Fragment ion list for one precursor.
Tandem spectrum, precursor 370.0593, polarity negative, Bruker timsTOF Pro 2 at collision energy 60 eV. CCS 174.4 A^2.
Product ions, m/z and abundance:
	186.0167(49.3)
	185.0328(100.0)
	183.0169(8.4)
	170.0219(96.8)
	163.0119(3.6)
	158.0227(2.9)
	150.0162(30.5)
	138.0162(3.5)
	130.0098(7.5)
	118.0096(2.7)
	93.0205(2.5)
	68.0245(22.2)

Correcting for [M-H]-, the parent compound comes out at 370.0593 + 1.0073 = 371.0666 Da.
Accurate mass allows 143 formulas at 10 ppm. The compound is C14H12F3N5O2S (+0.5 ppm, 10 rings plus double bonds).
Peak-by-peak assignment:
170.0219 C8H3F3N-, loss of C6H8N4O2S
150.0162 C8H2F2N-, loss of C6H9FN4O2S
130.0098 C8HFN-, loss of C6H10F2N4O2S
68.0245 C2H2N3-, loss of C12H9F3N2O2S
The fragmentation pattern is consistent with N#Cc1ccc(S(=O)(=O)NC2CCCn3ncnc32)cc1C(F)(F)F, formula C14H12F3N5O2S.
